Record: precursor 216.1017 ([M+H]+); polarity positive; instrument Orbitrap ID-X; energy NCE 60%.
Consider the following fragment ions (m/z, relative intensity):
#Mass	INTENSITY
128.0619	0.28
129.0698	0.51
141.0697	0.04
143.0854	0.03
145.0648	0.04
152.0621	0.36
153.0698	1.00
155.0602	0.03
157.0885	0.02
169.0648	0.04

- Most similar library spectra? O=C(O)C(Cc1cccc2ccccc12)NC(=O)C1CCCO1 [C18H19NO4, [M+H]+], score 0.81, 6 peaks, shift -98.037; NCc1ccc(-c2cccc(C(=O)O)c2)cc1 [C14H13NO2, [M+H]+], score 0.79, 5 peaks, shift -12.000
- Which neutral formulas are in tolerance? C13H13NO2 (-1.0 ppm), C8H14ClN5 (+3.0 ppm), C6H13N7S (-4.1 ppm); 4 CHNOPSFCl formulas within 5 ppm
- Elemental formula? C13H13NO2
- Major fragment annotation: 153.0698 C12H9+, 152.0621 C12H8+, 141.0697 C11H9+, 129.0698 C10H9+, 128.0619 C10H8+
- Best-matching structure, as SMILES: NC(Cc1cccc2ccccc12)C(=O)O
